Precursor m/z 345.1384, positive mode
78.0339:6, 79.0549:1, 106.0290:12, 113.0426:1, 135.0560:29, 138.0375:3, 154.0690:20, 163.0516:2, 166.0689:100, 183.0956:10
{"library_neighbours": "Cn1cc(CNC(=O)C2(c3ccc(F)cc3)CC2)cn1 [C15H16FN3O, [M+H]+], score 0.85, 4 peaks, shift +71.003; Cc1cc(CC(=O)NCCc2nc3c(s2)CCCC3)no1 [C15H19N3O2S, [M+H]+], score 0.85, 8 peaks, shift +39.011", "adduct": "[M+H]+", "neutral_mass": "344.1307", "formula": "C17H20N4O2S", "fragments": "183.0956 C9H15N2S+, 166.0689 C9H12NS+, 154.0690 C8H12NS+, 135.0560 C7H7N2O+, 106.0290 C6H4NO+, 78.0339 C5H4N+", "smiles": "O=C(CNC(=O)c1ccccn1)NCCc1nc2c(s1)CCCC2", "name": "2-[(pyridin-2-yl)formamido]-N-[2-(4,5,6,7-tetrahydro-1,3-benzothiazol-2-yl)ethyl]acetamide", "instrument": "Bruker timsTOF Pro 2", "collision_energy": "40 eV", "ccs": "179.4"}
